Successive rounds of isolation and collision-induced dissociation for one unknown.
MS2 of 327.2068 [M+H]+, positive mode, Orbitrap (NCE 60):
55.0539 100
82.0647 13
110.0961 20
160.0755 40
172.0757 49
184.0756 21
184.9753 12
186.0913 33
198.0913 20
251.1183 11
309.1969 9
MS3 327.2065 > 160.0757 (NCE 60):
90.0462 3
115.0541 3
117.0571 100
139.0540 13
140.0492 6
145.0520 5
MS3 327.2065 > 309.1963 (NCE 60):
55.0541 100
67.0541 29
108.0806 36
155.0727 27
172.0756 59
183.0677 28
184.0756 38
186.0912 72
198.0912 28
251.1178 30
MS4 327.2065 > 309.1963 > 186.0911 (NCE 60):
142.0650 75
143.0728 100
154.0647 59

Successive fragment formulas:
C20H27N2O2+ -(C10H17NO)-> C10H10NO+
C20H27N2O2+ -(H2O)-> C20H25N2O+ -(C8H13N)-> C12H12NO+
FORMULA	C20H26N2O2
CLASS	Alkaloids and derivatives > Cinchona alkaloids
SMILES	CCC1CN2CCC1CC2C(O)c1ccnc2ccc(OC)cc12
NAME	Hydroquinine
